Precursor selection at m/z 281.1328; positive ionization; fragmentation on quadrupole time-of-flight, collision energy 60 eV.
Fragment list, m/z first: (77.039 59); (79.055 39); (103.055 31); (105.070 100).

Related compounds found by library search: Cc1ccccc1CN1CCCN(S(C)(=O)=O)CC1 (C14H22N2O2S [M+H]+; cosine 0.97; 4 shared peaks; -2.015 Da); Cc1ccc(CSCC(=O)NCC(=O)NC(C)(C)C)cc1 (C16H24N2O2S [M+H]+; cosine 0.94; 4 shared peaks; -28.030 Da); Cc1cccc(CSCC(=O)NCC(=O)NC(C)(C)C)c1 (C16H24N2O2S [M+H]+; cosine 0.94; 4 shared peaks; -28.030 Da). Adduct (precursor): [M+H]+. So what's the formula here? C14H20N2O2S. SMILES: CCNC(=O)NC(=O)C(C)SCc1ccccc1C.
